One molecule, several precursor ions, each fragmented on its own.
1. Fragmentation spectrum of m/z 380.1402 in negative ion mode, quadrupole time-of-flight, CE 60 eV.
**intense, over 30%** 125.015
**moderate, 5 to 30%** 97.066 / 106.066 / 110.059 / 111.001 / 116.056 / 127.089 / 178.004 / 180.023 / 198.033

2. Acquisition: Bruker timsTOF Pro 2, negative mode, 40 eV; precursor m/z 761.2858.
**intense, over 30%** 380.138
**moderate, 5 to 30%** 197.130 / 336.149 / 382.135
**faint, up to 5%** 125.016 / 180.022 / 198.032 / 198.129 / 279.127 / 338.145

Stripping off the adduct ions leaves 381.1475 from 380.1402 as [M-H]-, 381.1465 from 761.2858 as [2M-H]-.
- Formula: C18H24ClN3O4
- Exercise: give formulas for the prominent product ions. from the [M-H]- precursor, 198.033 C9H9ClNO2-; 127.089 C6H11N2O-; 111.001 C6H4Cl-; 106.066 C7H8N-; 97.066 C6H9O-
- Can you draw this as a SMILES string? CN(C)C(=O)N1CCC(C(=O)N(CC(=O)O)Cc2ccc(Cl)cc2)CC1
- Structure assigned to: 2-{N-[(4-chlorophenyl)methyl]-1-[1-(dimethylcarbamoyl)piperidin-4-yl]formamido}acetic acid
